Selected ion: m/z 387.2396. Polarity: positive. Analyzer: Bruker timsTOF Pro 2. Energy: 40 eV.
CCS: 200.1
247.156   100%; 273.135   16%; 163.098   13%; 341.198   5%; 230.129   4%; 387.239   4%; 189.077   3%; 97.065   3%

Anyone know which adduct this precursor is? [M+H]+. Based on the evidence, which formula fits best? C21H30N4O3. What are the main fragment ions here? 341.198 C19H25N4O2+; 273.135 C14H17N4O2+; 247.156 C13H19N4O+; 230.129 C13H16N3O+; 163.098 C8H11N4+. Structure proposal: CCOC1CC(CC(=O)Nc2ncnc3c2c(C)c(C)n3CC2CCCO2)C1.
